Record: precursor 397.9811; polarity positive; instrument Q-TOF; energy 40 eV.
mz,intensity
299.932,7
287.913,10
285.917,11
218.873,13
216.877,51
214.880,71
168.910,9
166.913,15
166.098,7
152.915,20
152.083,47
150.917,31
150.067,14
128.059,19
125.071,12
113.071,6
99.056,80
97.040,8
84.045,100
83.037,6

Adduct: [M+H]+
Formula: C12H13Cl2N3O4S2
Precursor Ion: C12H14Cl2N3O4S2+
Fragments: 214.880 C4HCl2O2S2+, 152.083 C7H10N3O+, 150.917 C4HCl2S+, 150.067 C7H8N3O+, 128.059 C5H8N2O2+, 125.071 C6H9N2O+, 99.056 C4H7N2O+, 84.045 C4H6NO+
Groups: sulfonamide; morpholine; thiophene; aryl chloride
Smiles: CCc1nnc(C2CN(S(=O)(=O)c3cc(Cl)sc3Cl)CCO2)o1
Name: 4-[(2,5-dichlorothiophen-3-yl)sulfonyl]-2-(5-ethyl-1,3,4-oxadiazol-2-yl)morpholine
